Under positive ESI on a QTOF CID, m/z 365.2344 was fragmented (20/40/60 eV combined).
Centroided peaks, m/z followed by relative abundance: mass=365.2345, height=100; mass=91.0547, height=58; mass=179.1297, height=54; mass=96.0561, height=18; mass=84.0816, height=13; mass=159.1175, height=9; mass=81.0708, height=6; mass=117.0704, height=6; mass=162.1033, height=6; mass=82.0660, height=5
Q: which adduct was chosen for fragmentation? [M+H]+
Note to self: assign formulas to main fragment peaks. 179.1297 C9H15N4+, 162.1033 C9H12N3+, 159.1175 C12H15+, 117.0704 C9H9+, 96.0561 C4H6N3+, 91.0547 C7H7+, 84.0816 C5H10N+, 81.0708 C6H9+
Which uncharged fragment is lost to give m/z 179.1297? C13H14O
Indicative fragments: 91.0547 = benzyl/tropylium, 84.0816 = tetrahydropyridinium (piperidine type)
Which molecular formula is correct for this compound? C22H28N4O
Output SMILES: O=C(C1CCC(c2ccccc2)CC1)N1CCC(Nc2cccnn2)CC1
